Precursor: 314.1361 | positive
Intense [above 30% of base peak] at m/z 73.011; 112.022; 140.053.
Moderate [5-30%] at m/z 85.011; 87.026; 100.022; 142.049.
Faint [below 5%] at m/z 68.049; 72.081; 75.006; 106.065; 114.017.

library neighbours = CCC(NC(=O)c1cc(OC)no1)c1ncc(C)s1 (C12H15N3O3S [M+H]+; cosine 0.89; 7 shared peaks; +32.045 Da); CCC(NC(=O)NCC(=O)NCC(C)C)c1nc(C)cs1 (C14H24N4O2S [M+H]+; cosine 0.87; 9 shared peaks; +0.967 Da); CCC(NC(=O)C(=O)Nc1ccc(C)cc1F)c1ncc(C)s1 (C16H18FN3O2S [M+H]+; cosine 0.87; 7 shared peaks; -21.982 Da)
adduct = [M+H]+
candidate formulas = C14H23N3OS2 (+1.8 ppm), C8H20ClN7O4 (+7.3 ppm), C10H21ClFN5O3 (-9.2 ppm); 36 CHNOPSFCl formulas within 10 ppm
formula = C14H23N3OS2
fragments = 140.053 C7H10NS+, 112.022 C5H6NS+, 100.022 C4H6NS+, 87.026 C4H7S+, 85.011 C4H5S+, 73.011 C3H5S+, 72.081 C4H10N+, 68.049 C4H6N+
name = 2,2-dimethyl-N-[1-(5-methyl-1,3-thiazol-2-yl)propyl]thiomorpholine-4-carboxamide
smiles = CCC(NC(=O)N1CCSC(C)(C)C1)c1ncc(C)s1
instrument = Bruker timsTOF Pro 2
collision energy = 60 eV
ccs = 173.8
